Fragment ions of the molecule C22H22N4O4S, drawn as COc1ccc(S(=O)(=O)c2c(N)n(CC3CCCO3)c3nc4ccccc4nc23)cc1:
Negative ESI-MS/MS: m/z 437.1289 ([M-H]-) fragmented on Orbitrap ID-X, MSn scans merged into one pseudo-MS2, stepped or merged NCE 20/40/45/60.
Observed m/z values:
63.9623 / 31; 171.0119 / 56; 193.0517 / 63; 206.0596 / 48; 239.1060 / 44; 265.1091 / 100; 353.0709 / 32; 437.1289 / 41
